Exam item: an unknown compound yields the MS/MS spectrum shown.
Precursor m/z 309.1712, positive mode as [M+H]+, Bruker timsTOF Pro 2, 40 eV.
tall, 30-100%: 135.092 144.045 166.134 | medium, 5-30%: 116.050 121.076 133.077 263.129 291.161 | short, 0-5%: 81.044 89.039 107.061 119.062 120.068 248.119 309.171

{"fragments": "166.134 C9H16N3+; 144.045 C9H6NO+; 135.092 C8H11N2+; 133.077 C8H9N2+; 121.076 C7H9N2+", "formula": "C18H20N4O", "rdbe": "11", "smiles": "CN(CC1CCn2ccnc2C1)C(=O)c1cc2ccccc2[nH]1"}
